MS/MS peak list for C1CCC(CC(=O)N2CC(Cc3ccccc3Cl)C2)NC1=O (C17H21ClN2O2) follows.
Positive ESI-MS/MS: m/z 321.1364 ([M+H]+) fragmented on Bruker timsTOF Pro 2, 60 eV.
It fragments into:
165.047:5 139.032:2 130.078:36 129.070:30 128.062:12 127.055:5 125.016:100 115.055:13 103.054:5 99.000:5 98.061:38 89.039:8 77.040:2 72.045:3 70.066:9
